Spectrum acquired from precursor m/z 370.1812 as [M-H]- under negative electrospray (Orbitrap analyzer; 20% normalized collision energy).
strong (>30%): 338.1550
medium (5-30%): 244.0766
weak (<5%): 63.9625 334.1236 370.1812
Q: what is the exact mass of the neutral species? 371.1879. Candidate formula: C17H29N3O4S. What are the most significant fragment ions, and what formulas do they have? 338.1550 C16H24N3O3S-; 63.9625 O2S-. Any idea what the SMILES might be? COC1(CS(=O)(=O)NC2CC(Cn3cccn3)CC2O)CCCCC1. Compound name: rac-N-[(1R,2R)-2-hydroxy-4-[(1H-pyrazol-1-yl)methyl]cyclopentyl]-1-(1-methoxycyclohexyl)methanesulfonamide.
